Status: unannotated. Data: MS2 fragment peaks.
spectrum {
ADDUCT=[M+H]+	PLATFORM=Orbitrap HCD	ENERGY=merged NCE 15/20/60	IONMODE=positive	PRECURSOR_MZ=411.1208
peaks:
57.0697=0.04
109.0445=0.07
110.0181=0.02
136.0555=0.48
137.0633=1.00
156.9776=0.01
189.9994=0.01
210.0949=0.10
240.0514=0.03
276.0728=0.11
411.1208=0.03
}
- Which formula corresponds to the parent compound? C19H23FN2O3S2
- Enter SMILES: CC(C)(C)C(=O)NCCc1ccc(S(=O)(=O)N2CCc3cc(F)ccc32)s1
